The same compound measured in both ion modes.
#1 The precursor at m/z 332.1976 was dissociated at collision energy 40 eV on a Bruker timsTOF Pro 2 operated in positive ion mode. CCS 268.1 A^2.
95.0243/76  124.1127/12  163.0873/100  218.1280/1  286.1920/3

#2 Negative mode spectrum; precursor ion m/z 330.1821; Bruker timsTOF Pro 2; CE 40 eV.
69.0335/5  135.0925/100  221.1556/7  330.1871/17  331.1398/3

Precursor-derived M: 331.1903 from 332.1976 as [M+H]+, 331.1894 from 330.1821 as [M-H]-.
Question: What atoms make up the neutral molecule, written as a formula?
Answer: C18H25N3O3
Question: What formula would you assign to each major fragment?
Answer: from the [M+H]+ precursor, 163.0873 C9H11N2O+; 124.1127 C8H14N+; 95.0243 C4H3N2O+
Question: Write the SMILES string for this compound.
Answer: C1CCC(n2ccc(C(=O)N3C(C(=O)O)CC4CCCCC43)n2)C1
